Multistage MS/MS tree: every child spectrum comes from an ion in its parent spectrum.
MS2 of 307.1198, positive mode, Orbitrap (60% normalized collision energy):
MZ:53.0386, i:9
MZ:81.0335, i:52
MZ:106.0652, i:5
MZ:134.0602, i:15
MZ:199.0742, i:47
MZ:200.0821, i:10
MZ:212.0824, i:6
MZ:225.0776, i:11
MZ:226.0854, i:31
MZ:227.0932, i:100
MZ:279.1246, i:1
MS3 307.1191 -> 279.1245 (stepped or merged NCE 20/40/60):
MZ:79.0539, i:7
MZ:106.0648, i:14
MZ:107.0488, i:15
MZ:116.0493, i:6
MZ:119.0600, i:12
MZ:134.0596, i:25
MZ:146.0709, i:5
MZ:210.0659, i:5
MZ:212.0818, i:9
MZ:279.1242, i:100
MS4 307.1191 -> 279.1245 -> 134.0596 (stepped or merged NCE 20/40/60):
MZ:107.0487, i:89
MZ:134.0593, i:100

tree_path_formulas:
C17H15N4O2+ -(CO)-> C16H15N4O+
1. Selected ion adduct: [M+H]+
2. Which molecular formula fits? C17H14N4O2
3. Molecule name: IRAK inhibitor 2
4. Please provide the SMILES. Oc1ccc(-c2cnc3ccc(NCc4ccco4)nn23)cc1
